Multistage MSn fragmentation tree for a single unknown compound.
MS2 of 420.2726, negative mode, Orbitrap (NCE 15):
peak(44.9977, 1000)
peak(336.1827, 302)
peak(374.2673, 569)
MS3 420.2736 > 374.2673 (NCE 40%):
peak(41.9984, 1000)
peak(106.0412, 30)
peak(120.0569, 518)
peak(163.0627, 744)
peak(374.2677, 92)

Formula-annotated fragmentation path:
C20H34N7O3- -(CH2O2)-> C19H32N7O-
Question: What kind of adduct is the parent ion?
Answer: [M+HCOO]-
Question: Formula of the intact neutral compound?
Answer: C19H33N7O
Question: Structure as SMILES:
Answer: CC(C)N1CCN(C2CCN(C(=O)NC3CCc4ncnn4C3)CC2)CC1
